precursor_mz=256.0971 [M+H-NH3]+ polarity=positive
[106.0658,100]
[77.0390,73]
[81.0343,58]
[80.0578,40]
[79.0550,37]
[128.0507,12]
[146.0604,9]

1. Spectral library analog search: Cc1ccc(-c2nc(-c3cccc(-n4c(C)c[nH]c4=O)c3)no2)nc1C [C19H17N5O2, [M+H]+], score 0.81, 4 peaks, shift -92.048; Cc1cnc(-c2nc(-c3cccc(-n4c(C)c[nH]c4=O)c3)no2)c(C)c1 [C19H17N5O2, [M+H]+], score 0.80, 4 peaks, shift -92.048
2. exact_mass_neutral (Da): 272.1161
3. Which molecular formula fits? C15H16N2O3
4. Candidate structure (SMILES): C(NC(=O)CCc1ccco1)(C(N)=O)c1ccccc1
5. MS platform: Bruker timsTOF Pro 2
6. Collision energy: 60 eV
7. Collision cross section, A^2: 158.0
